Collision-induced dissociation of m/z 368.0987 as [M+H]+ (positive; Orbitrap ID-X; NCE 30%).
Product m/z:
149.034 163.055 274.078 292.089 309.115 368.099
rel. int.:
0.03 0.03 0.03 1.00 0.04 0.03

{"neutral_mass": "367.0903", "fragments": "309.115 C17H14FN4O+, 292.089 C17H11FN3O+", "formula": "C18H14FN5OS", "class": "Benzene and substituted derivatives / Anilides", "name": "Atabecestat", "smiles": "c1cc(C#N)cnc1C(=O)Nc1ccc(F)c(C2(C)C=CSC(N)=N2)c1"}
